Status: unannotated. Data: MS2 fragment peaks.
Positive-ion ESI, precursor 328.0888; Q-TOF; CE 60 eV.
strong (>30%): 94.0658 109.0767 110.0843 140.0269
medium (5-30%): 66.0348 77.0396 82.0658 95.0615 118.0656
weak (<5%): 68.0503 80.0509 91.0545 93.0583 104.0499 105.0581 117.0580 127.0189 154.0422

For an [M+H]+ ion, the uncharged species has mass 328.0888 - 1.0073 = 327.0815 Da.
Accurate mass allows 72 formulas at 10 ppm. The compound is C14H18ClN3O2S (+2.1 ppm, 7 rings plus double bonds).
Which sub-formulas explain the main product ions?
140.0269 C7H7ClN+, loss of C7H12N2O2S
118.0656 C8H8N+, loss of C6H11ClN2O2S
110.0843 C6H10N2+, loss of C8H9ClNO2S
109.0767 C6H9N2+, loss of C8H10ClNO2S
104.0499 C7H6N+, loss of C7H13ClN2O2S
95.0615 C5H7N2+, loss of C9H12ClNO2S
94.0658 C6H8N+, loss of C8H11ClN2O2S
80.0509 C5H6N+, loss of C9H13ClN2O2S
77.0396 C6H5+, loss of C8H14ClN3O2S; phenyl
Explained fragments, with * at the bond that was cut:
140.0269 *CN(*)c1ccccc1Cl
118.0656 *c1ccccc1N(*)CC
110.0843 *c1c(C)nn(C)c1C
109.0767 *c1c(C)nn(C)c1C
Formula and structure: C14H18ClN3O2S; S(=O)(=O)(c1c(C)nn(C)c1C)N(CC)c1ccccc1Cl
